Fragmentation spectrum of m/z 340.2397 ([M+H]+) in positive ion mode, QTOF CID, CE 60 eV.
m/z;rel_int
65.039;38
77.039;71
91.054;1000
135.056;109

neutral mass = 339.2311
formula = C21H29N3O
precursor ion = C21H30N3O+
smiles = CC(C)N(Cc1ccccc1)C(=O)c1cc(C2CC2)n(C(C)(C)C)n1
